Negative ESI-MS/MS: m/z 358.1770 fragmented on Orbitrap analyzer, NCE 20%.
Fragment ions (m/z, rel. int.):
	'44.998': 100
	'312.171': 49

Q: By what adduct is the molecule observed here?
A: [M+HCOO]-
Q: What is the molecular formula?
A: C18H23N3O2
Q: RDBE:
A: 9
Q: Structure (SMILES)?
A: Cc1cccc(CNC(=O)c2ccc(=O)n(CCN(C)C)c2)c1
Q: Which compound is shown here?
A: 1-[2-(DIMETHYLAMINO)ETHYL]-N-[(3-METHYLPHENYL)METHYL]-6-OXO-1,6-DIHYDROPYRIDINE-3-CARBOXAMIDE
